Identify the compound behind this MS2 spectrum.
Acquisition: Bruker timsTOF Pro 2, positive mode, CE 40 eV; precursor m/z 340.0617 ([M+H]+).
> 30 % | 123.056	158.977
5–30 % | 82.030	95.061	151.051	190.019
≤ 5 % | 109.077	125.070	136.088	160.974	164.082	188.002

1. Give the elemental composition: C15H15Cl2N3O2
2. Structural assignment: Cc1nc(C(=O)N(C)Cc2cc(Cl)cc(Cl)c2)c(=O)[nH]c1C
